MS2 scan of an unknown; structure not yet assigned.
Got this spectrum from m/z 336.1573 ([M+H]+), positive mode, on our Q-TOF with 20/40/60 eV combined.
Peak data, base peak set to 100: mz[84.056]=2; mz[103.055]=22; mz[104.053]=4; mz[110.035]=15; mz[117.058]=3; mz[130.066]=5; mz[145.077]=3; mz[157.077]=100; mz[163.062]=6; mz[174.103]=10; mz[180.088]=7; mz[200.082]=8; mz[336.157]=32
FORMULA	C17H17N7O
SMILES	N#CCCn1ccc(NC(=O)NCc2ncc(-c3ccccc3)[nH]2)n1
